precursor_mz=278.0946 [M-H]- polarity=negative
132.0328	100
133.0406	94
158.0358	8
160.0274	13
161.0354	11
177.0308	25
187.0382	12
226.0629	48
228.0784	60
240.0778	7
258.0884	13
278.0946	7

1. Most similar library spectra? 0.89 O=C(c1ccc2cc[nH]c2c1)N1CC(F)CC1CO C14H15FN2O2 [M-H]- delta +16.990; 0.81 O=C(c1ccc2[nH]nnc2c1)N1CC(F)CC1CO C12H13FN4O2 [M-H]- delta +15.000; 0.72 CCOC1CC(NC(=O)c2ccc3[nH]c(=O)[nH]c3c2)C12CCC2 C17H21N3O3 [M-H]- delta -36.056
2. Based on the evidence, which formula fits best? C13H14FN3O3
3. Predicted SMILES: O=C(c1ccc2[nH]c(=O)[nH]c2c1)N1CC(F)CC1CO
4. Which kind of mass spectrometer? Bruker timsTOF Pro 2
5. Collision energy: 40 eV
6. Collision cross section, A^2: 166.3
